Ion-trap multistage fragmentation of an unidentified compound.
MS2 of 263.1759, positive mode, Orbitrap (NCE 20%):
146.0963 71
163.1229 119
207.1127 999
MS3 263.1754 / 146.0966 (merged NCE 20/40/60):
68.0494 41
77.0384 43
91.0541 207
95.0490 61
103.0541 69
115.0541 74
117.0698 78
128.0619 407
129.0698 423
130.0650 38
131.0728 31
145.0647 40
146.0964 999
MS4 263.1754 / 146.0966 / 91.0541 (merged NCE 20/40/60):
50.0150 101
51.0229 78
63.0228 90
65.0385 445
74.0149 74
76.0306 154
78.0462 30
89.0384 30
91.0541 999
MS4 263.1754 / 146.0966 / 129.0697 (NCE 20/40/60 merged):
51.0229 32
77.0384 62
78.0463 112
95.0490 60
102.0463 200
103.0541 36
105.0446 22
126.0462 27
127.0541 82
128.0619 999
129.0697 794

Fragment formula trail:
C15H23N2O2+, minus C5H11NO2 gives C10H12N+, minus C3H5N gives C7H7+
C15H23N2O2+, minus C5H11NO2 gives C10H12N+, minus H3N gives C10H9+
{"adduct": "[M+H]+", "formula": "C15H22N2O2", "smiles": "CC(C)(C)OC(=O)NC1CNCC1c1ccccc1"}
